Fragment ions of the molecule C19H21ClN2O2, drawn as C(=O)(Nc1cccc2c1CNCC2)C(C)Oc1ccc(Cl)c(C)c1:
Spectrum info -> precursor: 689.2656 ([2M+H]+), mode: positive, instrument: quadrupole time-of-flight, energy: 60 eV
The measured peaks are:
> 132.0812, 1.00
> 147.0914, 0.09
> 174.0895, 0.19
> 186.1180, 0.18
> 345.1373, 0.69
CCS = 259.8
